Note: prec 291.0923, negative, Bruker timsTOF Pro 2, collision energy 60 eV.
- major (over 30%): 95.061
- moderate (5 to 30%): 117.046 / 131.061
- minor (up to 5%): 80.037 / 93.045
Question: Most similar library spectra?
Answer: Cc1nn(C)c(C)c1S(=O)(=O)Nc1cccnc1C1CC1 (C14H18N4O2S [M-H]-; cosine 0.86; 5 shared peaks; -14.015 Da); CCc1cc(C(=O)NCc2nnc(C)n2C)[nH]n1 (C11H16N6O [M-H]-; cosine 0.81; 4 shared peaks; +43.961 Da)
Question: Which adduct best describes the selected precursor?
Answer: [M-H]-
Question: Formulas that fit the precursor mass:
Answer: C13H16N4O2S (+0.6 ppm), C12H18ClFN2O3 (+2.0 ppm), C15H14F2N2O2 (-9.4 ppm); 41 CHNOPSFCl formulas within 10 ppm
Question: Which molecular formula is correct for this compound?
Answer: C13H16N4O2S
Question: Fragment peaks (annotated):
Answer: 131.061 C8H7N2-; 117.046 C7H5N2-; 95.061 C5H7N2-
Question: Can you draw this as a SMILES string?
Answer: CCn1cc(S(=O)(=O)Nc2cccnc2C2CC2)cn1
